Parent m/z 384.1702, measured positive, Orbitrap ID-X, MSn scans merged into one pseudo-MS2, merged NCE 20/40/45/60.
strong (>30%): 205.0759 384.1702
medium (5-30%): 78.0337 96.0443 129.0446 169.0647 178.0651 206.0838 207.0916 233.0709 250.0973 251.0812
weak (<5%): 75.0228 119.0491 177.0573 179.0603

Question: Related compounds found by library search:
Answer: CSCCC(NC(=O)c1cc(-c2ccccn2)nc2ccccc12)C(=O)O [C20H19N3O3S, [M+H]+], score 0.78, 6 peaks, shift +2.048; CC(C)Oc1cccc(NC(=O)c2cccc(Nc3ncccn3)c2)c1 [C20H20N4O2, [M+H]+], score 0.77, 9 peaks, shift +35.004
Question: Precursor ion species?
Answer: [M+H]+
Question: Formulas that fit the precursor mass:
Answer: C24H21N3O2 (-1.2 ppm), C16H23ClFN7O (-1.9 ppm), C19H24F3N3S (-3.6 ppm); 41 CHNOPSFCl formulas within 5 ppm
Question: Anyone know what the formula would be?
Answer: C24H21N3O2
Question: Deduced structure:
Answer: c1c(-c2ccccn2)nc2ccccc2c1C(=O)NC(CO)Cc1ccccc1
